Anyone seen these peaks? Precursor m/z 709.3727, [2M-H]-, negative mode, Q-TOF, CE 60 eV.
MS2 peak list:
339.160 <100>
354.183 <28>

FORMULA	C20H25N3O3
FRAGMENTS	354.183 C20H24N3O3-
